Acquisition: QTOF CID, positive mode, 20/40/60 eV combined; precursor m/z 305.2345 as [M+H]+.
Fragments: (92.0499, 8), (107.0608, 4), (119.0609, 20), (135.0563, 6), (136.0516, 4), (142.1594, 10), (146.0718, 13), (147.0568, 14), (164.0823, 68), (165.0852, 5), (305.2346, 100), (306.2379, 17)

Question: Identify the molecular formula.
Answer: C17H28N4O
Question: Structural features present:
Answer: amide, secondary amine, pyrrolidine, pyrazole
Question: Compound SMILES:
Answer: CN(C(=O)c1cn[nH]c1C1CCNC1)C1CC(C(C)(C)C)C1
